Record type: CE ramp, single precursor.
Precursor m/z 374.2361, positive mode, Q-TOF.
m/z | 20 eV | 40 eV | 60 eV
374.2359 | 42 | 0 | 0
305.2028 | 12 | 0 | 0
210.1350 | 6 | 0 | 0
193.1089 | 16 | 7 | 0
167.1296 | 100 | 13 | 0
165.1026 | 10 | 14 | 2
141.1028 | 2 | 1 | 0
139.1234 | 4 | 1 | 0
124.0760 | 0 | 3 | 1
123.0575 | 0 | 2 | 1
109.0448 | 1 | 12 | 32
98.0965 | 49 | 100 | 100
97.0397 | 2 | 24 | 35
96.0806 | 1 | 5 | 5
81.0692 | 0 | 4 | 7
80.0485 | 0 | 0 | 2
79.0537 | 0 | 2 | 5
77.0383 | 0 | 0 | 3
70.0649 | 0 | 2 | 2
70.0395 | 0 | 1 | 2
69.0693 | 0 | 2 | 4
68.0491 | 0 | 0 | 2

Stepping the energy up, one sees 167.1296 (C8H15N4+) lose its lead to 98.0965 (C6H12N+).
ADDUCT	[M+H]+
FRAGMENTS	305.2028 C18H26FN2O+, 193.1089 C9H13N4O+, 167.1296 C8H15N4+, 109.0448 C7H6F+, 98.0965 C6H12N+, 97.0397 C4H5N2O+
FORMULA	C20H28FN5O
SMILES	CC(C)C(Cc1ccc(F)cc1)NC(=O)N1CCC(Cn2ccnn2)CC1
